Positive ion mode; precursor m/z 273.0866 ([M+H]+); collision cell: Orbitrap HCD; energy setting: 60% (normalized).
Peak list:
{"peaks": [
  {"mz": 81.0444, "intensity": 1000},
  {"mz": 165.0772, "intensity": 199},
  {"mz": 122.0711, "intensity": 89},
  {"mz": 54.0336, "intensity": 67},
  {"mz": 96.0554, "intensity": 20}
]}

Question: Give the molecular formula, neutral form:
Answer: C9H13ClN6O2
Question: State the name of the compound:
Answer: Nimustine
Question: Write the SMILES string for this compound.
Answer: Cc1ncc(CNC(=O)N(CCCl)N=O)c(N)n1
